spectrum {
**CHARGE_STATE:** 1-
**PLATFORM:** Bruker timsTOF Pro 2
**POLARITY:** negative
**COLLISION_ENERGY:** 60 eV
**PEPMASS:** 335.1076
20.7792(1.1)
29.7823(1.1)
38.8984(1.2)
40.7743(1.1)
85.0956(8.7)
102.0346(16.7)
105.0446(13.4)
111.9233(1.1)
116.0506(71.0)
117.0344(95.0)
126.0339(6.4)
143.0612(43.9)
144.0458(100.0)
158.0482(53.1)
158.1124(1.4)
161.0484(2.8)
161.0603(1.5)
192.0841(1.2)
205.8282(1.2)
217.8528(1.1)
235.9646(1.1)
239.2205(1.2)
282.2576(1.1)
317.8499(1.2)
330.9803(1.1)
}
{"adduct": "[M-H]-", "formula": "C16H20N2O4S", "groups": "methoxy, sulfonamide, benzene ring", "smiles": "COCCC1(CNS(=O)(=O)c2cnc(-c3ccccc3)o2)CC1"}
